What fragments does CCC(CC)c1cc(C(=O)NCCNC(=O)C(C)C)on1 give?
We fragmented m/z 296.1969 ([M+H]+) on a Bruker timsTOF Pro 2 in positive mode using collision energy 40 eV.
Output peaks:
209.1286/28 [C11H17N2O2+]
139.0507/100 [C6H7N2O2+]
138.0917/11 [C8H12NO+]
138.0665/11 [C6H8N3O+]
114.0916/25 [C6H12NO+]
111.0555/8 [C5H7N2O+]
72.0445/22 [C3H6NO+]
68.0131/7 [C3H2NO+]
